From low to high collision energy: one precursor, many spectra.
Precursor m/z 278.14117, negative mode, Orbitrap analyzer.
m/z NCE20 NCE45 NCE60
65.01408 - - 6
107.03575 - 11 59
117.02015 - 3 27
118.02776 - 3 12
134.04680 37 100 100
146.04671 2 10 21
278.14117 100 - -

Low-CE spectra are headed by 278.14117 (C16H16N5-); high-CE spectra are headed by 134.04680 (C5H4N5-).
What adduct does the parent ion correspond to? [M-H]-. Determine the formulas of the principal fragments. 146.04671 C6H4N5-, 134.04680 C5H4N5-, 118.02776 C5H2N4-, 117.02015 C5HN4-. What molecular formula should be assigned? C16H17N5. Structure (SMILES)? c1cccc2c1CCCC2CNc1ncnc2[nH]ncc12.
